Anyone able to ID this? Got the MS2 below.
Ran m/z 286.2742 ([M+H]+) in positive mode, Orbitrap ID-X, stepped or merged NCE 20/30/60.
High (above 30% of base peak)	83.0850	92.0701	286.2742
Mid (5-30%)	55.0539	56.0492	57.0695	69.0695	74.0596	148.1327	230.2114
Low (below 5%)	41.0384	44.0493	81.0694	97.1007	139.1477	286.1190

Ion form [M+H]+; neutral M computed as 286.2742 - 1.0073 = 285.2669.
Within 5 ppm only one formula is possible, C17H35NO2, with an error of +0.5 ppm and RDBE 1.
Which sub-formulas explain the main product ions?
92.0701 C3H10NO2+, loss of C14H26
83.0850 C6H11+, loss of C11H25NO2
74.0596 C3H8NO+, loss of C14H28O
57.0695 C4H9+, loss of C13H27NO2; butyl cation
55.0539 C4H7+, loss of C13H29NO2
Substructures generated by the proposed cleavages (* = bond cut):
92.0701 *NCC(O)CO*
83.0850 *CCC(*)C(C)C
74.0596 *CC(O)CN*
57.0695 *C(C)(C)C
With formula C17H35NO2, the structure that explains the spectrum is CC1CCC(C(C)C)C(OCC(O)CNC(C)(C)C)C1.
